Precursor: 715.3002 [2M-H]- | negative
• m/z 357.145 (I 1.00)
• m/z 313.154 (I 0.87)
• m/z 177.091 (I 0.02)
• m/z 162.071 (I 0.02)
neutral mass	358.1529
formula	C19H22N2O5
fragments	357.145 C19H21N2O5-, 313.154 C18H21N2O3-
groups	carboxylic acid; amide; methoxy; benzene ring
smiles	COc1cc2c(cc1OC)C(CC(=O)O)N(C(=O)c1cccn1C)CC2
instrument	Bruker timsTOF Pro 2
collision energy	40 eV
ccs	259.0
